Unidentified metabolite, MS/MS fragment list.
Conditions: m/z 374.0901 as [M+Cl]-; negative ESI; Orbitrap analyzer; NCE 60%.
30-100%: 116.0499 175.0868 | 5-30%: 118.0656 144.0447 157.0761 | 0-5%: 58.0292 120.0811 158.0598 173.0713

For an [M+Cl]- ion, the uncharged species has mass 374.0901 - 34.9694 = 339.1207 Da.
Accurate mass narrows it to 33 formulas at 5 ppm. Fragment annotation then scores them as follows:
C12H18N7O3P -0.5 ppm, 100%
C18H17N3O4 -3.6 ppm, 100%
C14H13N9O2 +4.4 ppm, 100%
Coverage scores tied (C18H17N3O4, C14H13N9O2); formula set to C18H17N3O4 (-3.6 ppm, RDBE 12).
The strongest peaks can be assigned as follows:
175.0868 C10H11N2O-, loss of C8H6ClNO3
157.0761 C10H9N2-, loss of C8H8ClNO4
144.0447 C9H6NO-, loss of C9H11ClN2O3
118.0656 C8H8N-, loss of C10H9ClN2O4
116.0499 C8H6N-, loss of C10H11ClN2O4
Substructure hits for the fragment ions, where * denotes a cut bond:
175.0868 *N1c2ccccc2CC1C(=O)NC
118.0656 *C1Cc2ccccc2N1*
116.0499 *C1Cc2ccccc2N1*
The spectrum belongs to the C18H17N3O4 compound CNC(=O)C1Cc2ccccc2N1C(=O)Nc1ccc2c(c1)OCO2.
